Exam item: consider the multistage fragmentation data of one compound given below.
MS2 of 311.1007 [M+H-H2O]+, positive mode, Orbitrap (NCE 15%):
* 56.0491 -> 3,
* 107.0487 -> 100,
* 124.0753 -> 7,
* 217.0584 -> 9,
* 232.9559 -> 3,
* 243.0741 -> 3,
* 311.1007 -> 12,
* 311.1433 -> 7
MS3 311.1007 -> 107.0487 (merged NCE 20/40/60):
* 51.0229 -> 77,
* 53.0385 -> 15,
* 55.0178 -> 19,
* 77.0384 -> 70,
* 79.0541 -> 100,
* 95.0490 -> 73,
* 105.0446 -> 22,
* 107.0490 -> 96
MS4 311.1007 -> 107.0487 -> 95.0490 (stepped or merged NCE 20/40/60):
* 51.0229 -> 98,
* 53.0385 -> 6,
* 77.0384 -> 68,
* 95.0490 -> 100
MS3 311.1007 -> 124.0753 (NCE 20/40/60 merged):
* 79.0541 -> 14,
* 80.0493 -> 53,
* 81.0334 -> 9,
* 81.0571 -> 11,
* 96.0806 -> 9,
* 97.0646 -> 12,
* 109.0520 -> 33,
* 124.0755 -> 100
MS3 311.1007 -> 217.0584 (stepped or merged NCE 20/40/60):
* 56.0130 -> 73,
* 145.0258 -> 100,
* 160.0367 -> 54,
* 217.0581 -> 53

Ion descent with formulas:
C15H14F3N2O2+ -(C8H7F3N2O)-> C7H7O+ -(C)-> C6H7O+
C15H14F3N2O2+ -(C8H4F3NO)-> C7H10NO+
C15H14F3N2O2+ -(C6H6O)-> C9H8F3N2O+
Q: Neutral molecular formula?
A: C15H15F3N2O3
Q: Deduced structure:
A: c1coc(C(O)CCNC(=O)Nc2ccc(C(F)(F)F)cc2)c1
